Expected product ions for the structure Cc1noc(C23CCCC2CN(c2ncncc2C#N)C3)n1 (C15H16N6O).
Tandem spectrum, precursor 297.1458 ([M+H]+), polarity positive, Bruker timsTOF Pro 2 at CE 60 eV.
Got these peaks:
77.0386:448 79.0289:446 83.0242:282 91.0544:387 94.0402:183 106.0402:193 121.0511:260 133.0516:999
Ion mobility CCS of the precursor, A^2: 174.8
